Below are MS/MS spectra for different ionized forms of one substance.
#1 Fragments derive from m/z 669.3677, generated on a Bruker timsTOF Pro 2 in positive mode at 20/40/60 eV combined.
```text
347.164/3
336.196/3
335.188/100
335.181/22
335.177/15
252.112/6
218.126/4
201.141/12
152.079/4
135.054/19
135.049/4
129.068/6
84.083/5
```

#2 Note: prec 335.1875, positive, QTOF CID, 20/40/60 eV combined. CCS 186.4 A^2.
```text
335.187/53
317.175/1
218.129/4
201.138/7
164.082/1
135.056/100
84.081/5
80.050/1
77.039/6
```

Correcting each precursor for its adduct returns 334.1802 from 669.3677 as [2M+H]+, 334.1802 from 335.1875 as [M+H]+.
- Deduce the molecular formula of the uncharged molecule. C20H22N4O
- Major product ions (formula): from the [M+H]+ precursor, 218.129 C12H16N3O+, 201.138 C13H17N2+, 135.056 C7H7N2O+, 84.081 C5H10N+, 77.039 C6H5+
- What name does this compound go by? 3-(1-{1H,4H,5H,6H-cyclopenta[c]pyrazole-3-carbonyl}piperidin-4-yl)-1H-indole
- Canonical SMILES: O=C(c1n[nH]c2c1CCC2)N1CCC(c2c[nH]c3ccccc23)CC1
